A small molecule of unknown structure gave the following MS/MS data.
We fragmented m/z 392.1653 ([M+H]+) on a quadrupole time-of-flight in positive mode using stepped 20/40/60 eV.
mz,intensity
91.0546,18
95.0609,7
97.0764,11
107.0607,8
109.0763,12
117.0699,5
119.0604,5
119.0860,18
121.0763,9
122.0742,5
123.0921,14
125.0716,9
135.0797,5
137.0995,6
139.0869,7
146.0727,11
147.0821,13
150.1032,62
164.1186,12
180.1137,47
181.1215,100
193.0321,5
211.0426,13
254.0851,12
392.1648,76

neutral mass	391.1566
precursor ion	C19H26N3O4S+
fragments	211.0426 C10H11O3S+, 180.1137 C9H14N3O+, 164.1186 C9H14N3+, 150.1032 C8H12N3+, 147.0821 C10H11O+, 123.0921 C7H11N2+, 119.0860 C9H11+, 91.0546 C7H7+
diagnostic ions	91.0546 = benzyl/tropylium
formula	C19H25N3O4S
rdbe	9
groups	sulfonamide, benzene ring, morpholine, pyrazole
smiles	CCn1cc(C2CN(S(=O)(=O)c3cccc4c3OC(C)(C)C4)CCO2)cn1
name	4-[(2,2-dimethyl-2,3-dihydro-1-benzofuran-7-yl)sulfonyl]-2-(1-ethyl-1H-pyrazol-4-yl)morpholine
